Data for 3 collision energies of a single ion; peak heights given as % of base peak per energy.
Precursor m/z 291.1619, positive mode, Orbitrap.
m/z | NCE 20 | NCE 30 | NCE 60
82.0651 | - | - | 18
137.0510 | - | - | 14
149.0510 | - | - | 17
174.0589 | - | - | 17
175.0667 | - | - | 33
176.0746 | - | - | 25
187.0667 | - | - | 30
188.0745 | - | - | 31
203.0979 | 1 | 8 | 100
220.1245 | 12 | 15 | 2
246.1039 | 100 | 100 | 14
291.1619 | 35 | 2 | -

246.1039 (C13H13FN3O+) rules the low-energy spectrum, and 203.0979 (C12H12FN2+) rules the high-energy one.
adduct	[M+H]+
fragments	246.1039 C13H13FN3O+, 220.1245 C12H15FN3+, 203.0979 C12H12FN2+, 188.0745 C11H9FN2+, 187.0667 C11H8FN2+, 176.0746 C10H9FN2+, 175.0667 C10H8FN2+, 174.0589 C10H7FN2+
formula	C15H19FN4O
smiles	CCNC(=O)N1CCC(c2nc3c(F)cccc3[nH]2)CC1
